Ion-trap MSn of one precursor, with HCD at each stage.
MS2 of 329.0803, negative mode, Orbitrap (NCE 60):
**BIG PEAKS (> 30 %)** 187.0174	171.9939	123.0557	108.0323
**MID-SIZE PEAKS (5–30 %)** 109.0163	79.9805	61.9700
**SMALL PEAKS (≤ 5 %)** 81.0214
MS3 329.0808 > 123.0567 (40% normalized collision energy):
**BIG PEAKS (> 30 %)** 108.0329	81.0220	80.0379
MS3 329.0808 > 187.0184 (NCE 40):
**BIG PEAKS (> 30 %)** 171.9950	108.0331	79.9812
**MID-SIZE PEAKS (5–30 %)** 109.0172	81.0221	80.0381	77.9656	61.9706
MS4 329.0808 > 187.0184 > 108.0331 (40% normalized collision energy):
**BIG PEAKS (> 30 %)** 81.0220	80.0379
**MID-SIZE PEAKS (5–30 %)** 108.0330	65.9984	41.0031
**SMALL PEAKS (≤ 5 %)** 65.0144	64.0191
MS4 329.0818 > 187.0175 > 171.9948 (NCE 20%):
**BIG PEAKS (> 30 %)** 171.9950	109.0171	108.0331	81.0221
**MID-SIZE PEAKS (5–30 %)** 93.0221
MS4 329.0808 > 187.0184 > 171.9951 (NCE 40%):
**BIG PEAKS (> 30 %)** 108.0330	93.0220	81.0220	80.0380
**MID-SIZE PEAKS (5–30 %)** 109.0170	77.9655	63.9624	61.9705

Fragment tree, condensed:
C13H17N2O6S- -(C7H10O3)-> C6H7N2O3S- -(CH3)-> C5H4N2O3S-
C13H17N2O6S- -(C7H10O3)-> C6H7N2O3S- -(CH3)-> C5H4N2O3S-
Give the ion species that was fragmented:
[M-H]-
Provide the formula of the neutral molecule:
C13H18N2O6S
2D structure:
COc1cncc(S(=O)(=O)NCC2(C(=O)O)CCOCC2)c1
